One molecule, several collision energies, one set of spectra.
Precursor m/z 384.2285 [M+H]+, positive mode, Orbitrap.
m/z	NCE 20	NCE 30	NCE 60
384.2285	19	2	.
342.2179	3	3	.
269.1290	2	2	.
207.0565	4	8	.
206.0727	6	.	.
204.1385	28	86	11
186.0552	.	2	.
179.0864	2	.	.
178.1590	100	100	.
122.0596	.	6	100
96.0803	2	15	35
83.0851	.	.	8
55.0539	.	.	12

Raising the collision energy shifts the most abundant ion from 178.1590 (C12H20N+) to 122.0596 (C7H8NO+).
Assign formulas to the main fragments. 204.1385 C13H18NO+, 178.1590 C12H20N+, 122.0596 C7H8NO+, 96.0803 C6H10N+, 55.0539 C4H7+. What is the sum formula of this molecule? C22H29N3O3. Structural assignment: COc1cc(NC(=O)c2cc(C)n(C3CCCCC3)c2C)ccc1NC(C)=O.
